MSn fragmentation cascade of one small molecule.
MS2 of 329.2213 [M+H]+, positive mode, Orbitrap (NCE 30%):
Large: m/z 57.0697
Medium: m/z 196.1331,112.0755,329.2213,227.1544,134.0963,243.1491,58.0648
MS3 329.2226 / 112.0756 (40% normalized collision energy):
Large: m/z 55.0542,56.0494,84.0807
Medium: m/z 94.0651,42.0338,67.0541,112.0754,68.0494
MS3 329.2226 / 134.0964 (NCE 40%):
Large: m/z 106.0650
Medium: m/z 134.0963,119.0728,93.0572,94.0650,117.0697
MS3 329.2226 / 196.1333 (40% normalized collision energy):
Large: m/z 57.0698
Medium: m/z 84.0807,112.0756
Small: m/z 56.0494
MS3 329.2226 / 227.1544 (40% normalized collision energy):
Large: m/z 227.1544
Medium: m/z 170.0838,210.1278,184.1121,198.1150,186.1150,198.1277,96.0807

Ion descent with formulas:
C20H29N2O2+, minus C14H19NO gives C6H10NO+
C20H29N2O2+, minus C11H17NO2 gives C9H12N+
C20H29N2O2+, minus C9H11N gives C11H18NO2+
C20H29N2O2+, minus C5H10O2 gives C15H19N2+
Question: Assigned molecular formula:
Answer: C20H28N2O2
Question: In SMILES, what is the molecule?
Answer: CC1Cc2ccccc2N1C(=O)C1CCN(C(=O)C(C)(C)C)CC1
